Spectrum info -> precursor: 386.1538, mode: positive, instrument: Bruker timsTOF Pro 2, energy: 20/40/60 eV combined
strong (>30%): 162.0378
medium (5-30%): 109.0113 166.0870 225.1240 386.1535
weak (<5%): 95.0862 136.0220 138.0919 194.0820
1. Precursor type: [M+H]+
2. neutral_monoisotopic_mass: 385.1460
3. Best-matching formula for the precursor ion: C20H24N3O3S+
4. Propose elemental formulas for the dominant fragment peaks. 225.1240 C11H17N2O3+, 166.0870 C9H12NO2+, 162.0378 C9H8NS+
5. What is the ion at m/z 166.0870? C9H12NO2+
6. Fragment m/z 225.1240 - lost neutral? C9H7NS
7. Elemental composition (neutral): C20H23N3O3S
8. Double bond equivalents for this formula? 11
9. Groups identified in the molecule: amide; imide; benzene ring; thiazole
10. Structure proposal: CC(c1nc2ccccc2s1)N(C)C(=O)CN1C(=O)CC2(CCCC2)C1=O
